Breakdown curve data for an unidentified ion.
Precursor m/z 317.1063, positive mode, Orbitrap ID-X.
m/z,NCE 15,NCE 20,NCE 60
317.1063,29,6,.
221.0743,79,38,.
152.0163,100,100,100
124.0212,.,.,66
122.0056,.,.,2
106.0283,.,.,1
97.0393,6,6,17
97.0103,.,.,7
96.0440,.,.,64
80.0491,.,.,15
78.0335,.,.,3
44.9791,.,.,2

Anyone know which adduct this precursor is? [M+H]+. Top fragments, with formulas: 221.0743 C11H13N2OS+, 152.0163 C7H6NOS+, 124.0212 C6H6NS+, 97.0393 C4H5N2O+, 96.0440 C5H6NO+, 80.0491 C5H6N+. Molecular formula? C15H16N4O2S. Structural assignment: CSc1ncccc1C(=O)N1CCC(Oc2ncccn2)C1.
